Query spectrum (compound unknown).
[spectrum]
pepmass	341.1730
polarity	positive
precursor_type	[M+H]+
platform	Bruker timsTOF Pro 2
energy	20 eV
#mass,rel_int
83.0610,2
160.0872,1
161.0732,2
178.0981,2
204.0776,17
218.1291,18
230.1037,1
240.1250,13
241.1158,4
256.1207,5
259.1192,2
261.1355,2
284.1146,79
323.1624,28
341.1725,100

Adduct [M+H]+ -> M = 341.1730 - 1.0073 = 340.1657 Da
Q: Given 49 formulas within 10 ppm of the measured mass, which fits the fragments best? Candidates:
C9H22ClFN10O +1.9 ppm, 91%
C15H25N4O3P -2.1 ppm, 97%
C17H20N6O2 +2.8 ppm, 97%
C16H24N2O6 +6.7 ppm, 93%
Tied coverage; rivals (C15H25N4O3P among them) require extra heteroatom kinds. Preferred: C17H20N6O2, +2.8 ppm, RDBE 11.
What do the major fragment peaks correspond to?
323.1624 C17H19N6O+, loss of water (H2O)
284.1146 C14H14N5O2+, loss of C3H7N
240.1250 C13H14N5+, loss of C4H7NO2
218.1291 C12H16N3O+, loss of C5H5N3O
204.0776 C10H10N3O2+, loss of C7H11N3
We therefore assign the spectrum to Cn1ccnc1C1C(NC(=O)c2ccncn2)CCC(=O)N1C1CC1, a compound of formula C17H20N6O2.
